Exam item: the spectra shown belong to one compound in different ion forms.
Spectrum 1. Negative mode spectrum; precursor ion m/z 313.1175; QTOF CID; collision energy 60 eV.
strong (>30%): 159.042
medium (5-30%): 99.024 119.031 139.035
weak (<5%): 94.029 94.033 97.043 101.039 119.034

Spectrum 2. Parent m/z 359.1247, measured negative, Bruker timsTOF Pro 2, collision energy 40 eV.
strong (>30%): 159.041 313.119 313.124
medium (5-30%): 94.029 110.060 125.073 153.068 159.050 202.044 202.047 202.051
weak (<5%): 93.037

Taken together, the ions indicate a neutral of 314.1248 from 313.1175 as [M-H]-; 314.1265 from 359.1247 as [M+HCOO]-.
Which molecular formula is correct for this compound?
C15H17F3N2O2
Annotate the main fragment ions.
from the [M-H]- precursor, 159.042 C8H6F3-, 139.035 C8H5F2-, 119.031 C8H4F-, 101.039 C8H5-, 99.024 C8H3-
Chemical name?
4-methyl-N-{[(2R)-6-oxopiperidin-2-yl]methyl}-3-(trifluoromethyl)benzamide
Propose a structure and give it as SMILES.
FC(F)(F)c1cc(C(=O)NCC2CCCC(=O)N2)ccc1C
